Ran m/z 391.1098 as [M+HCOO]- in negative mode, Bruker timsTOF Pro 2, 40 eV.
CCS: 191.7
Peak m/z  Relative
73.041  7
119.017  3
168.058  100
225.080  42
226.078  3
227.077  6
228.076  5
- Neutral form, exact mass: 346.1118
- Molecular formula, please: C15H23ClN2O3S
- Looking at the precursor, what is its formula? C16H24ClN2O5S-
- Interpreted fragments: 225.080 C11H14ClN2O-; 168.058 C9H11ClN-; 73.041 C2H5N2O-
- Predicted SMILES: CC(CS(C)(=O)=O)N(C)C(=O)NCCCc1ccc(Cl)cc1
